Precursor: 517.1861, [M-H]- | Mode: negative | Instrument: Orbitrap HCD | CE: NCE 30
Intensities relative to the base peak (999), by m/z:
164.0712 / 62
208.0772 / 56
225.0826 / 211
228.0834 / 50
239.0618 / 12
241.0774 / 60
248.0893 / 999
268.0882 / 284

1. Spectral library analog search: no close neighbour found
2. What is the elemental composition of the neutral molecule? C26H26F4N4O3
3. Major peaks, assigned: 225.0826 C14H10FN2-, 164.0712 C9H10NO2-
4. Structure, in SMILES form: NC(=O)C(CC1CC1)C(CCC(F)(F)F)C(=O)NC1N=C(c2ccccc2)c2cccc(F)c2NC1=O
